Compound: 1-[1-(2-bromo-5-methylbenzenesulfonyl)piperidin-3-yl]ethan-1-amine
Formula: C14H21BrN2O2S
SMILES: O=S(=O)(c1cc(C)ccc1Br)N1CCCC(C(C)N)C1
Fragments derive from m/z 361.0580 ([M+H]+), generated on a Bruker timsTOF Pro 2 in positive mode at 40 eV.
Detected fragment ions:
90.0471 8 C7H6+
110.0967 13 C7H12N+
168.9652 100 C7H6Br+
196.9716 36
216.9333 6 C7H6BrOS+
232.9270 56 C7H6BrO2S+
275.9690 17 C9H11BrNO2S+
Collision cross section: 171.6
